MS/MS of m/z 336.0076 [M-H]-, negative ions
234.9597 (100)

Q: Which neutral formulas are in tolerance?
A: C13H11ClF3NO2S (-0.7 ppm), C16H4FN3O5 (+4.1 ppm), C19H9ClFNS (+6.1 ppm), C8H11F4N3O3S2 (-8.7 ppm), C8H12ClN7O2S2 (-10.0 ppm); 101 CHNOPSFCl formulas within 10 ppm
Q: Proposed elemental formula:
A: C13H11ClF3NO2S
Q: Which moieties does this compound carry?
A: amide, alcohol, benzene ring, thiophene, trifluoromethyl, aryl chloride
Q: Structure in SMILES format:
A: O=C(NCCCO)c1sc2cc(C(F)(F)F)ccc2c1Cl
Q: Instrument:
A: Bruker timsTOF Pro 2
Q: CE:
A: 40 eV
Q: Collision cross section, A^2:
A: 180.6
